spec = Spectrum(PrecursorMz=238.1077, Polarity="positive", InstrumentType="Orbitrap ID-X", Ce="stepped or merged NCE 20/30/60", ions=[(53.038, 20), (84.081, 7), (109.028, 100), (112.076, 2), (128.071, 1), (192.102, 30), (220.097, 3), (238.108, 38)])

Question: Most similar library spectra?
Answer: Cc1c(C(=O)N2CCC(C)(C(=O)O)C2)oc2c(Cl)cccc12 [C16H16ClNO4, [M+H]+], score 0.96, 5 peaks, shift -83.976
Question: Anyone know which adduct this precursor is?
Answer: [M+H]+
Question: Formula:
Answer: C12H15NO4
Question: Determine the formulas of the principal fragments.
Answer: 192.102 C11H14NO2+, 109.028 C6H5O2+, 53.038 C4H5+
Question: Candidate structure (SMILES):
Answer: Cc1ccc(C(=O)N2CCC(C)(C(=O)O)C2)o1
